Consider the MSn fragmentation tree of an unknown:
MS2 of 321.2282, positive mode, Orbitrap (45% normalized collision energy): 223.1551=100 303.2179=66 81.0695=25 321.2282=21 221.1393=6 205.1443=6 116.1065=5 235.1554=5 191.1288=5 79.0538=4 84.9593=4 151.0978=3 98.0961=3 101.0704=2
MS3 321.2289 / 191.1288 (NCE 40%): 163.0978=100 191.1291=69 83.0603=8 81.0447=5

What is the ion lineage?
C17H29N4O2+, minus C7H14O2 gives C10H15N4+
What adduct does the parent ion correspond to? [M+H]+
What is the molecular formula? C17H28N4O2
Structure, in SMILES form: CN(CC1(O)CCCC1)c1cc(N2CCCC(CO)C2)ncn1
